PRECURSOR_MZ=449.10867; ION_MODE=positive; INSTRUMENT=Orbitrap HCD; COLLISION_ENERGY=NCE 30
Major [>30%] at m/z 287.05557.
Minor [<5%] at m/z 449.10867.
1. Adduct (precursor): [M+H]+
2. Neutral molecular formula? C21H20O11
3. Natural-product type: Shikimates and Phenylpropanoids > Flavonoids > Flavones
4. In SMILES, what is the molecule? c12c(O)cc(O)cc1oc(-c1ccc(OC3OC(CO)C(O)C(O)C3O)c(O)c1)cc2=O
5. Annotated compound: luteolin-4'-o-glucoside
